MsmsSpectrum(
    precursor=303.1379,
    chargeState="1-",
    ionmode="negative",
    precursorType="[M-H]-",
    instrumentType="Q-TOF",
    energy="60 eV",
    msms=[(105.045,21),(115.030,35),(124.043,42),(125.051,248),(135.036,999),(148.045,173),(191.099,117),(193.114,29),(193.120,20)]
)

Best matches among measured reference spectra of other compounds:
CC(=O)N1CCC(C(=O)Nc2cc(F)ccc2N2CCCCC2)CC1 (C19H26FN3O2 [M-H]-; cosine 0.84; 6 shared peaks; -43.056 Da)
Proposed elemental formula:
C14H17FN6O
Which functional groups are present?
amide, aniline nitrogen, benzene ring, piperidine, aryl fluoride
Give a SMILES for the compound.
O=C(Cn1cnnn1)Nc1cc(F)ccc1N1CCCCC1
